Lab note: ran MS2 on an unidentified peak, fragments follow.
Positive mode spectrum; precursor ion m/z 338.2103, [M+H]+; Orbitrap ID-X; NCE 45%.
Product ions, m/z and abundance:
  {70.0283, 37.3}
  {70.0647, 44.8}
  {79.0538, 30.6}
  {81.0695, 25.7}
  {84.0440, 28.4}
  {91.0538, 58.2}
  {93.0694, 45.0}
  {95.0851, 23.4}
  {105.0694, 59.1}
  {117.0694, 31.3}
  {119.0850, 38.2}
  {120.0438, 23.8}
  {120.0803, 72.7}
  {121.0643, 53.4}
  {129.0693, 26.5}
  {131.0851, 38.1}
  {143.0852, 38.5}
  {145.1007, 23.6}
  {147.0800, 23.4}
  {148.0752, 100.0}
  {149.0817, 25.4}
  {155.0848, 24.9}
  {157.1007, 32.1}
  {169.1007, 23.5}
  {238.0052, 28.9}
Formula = C22H27NO2
Smiles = C#CC1(O)CCC2C3CCC4=Cc5oncc5CC4(C)C3CCC21C
Name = Danatrol
